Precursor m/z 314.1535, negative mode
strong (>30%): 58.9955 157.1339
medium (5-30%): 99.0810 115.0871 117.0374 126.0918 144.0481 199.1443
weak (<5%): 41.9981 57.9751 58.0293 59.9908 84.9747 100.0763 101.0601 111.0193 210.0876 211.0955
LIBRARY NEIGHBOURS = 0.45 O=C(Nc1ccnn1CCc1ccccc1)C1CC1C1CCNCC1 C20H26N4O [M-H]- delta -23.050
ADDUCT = [M-H]-
NEUTRAL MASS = 315.1617
FORMULA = C14H25N3O3S
PRECURSOR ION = C14H24N3O3S-
FRAGMENTS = 199.1443 C10H19N2O2-, 157.1339 C8H17N2O-, 144.0481 C6H10NOS-, 126.0918 C7H12NO-, 115.0871 C5H11N2O-, 99.0810 C6H11O-, 58.9955 C2H3S-, 41.9981 CNO-
SMILES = CC(=O)NCCCNC(=O)C1CSCN1C(=O)C(C)(C)C
INSTRUMENT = Orbitrap ID-X
COLLISION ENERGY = 60% (normalized)
